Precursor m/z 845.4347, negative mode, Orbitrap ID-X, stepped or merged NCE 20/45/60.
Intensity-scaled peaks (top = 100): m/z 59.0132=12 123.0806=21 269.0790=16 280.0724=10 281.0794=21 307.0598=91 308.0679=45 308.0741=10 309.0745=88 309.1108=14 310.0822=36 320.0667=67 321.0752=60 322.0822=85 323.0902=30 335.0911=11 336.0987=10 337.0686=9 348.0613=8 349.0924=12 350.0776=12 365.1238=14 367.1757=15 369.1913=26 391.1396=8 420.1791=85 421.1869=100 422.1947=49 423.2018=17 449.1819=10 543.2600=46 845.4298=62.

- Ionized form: [M-H]-
- Which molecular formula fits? C46H62N4O11
- Which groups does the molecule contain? ester, lactam, ketone, phenol, alcohol, methoxy, tertiary amine
- Name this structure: Rifabutin
- Structure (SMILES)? COC1C=COC2(C)Oc3c(C)c(O)c4c(c3C2=O)C2=NC3(CCN(CC(C)C)CC3)NC2=C(NC(=O)C(C)=CC=CC(C)C(O)C(C)C(O)C(C)C(OC(C)=O)C1C)C4=O
